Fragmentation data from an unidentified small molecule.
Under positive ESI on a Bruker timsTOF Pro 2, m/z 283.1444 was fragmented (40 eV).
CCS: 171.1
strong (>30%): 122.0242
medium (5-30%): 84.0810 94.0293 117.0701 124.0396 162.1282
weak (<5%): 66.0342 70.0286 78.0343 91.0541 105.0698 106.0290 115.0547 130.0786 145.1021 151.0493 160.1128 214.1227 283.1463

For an [M+H]+ ion, the uncharged species has mass 283.1444 - 1.0073 = 282.1371 Da.
We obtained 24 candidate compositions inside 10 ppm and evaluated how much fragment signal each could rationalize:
C9H20ClFN6O 0.0 ppm, 79%
C17H18N2O2 +1.0 ppm, 99%
C14H19FN2O3 -3.0 ppm, 98%
C10H15FN8O +6.5 ppm, 41%
Result: C17H18N2O2 (+1.0 ppm, RDBE 10). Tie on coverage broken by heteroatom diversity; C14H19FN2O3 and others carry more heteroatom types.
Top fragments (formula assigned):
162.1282 C11H16N+, loss of C6H3NO2
124.0396 C6H6NO2+, loss of C11H13N
122.0242 C6H4NO2+, loss of C11H15N
117.0701 C9H9+, loss of C8H10N2O2
94.0293 C5H4NO+, loss of C12H15NO
91.0541 C7H7+, loss of C10H12N2O2; benzyl/tropylium
84.0810 C5H10N+, loss of C12H9NO2; tetrahydropyridinium (piperidine type)
Result: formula C17H18N2O2, SMILES O=C(c1ccc(O)nc1)N1CCC(c2ccccc2)CC1
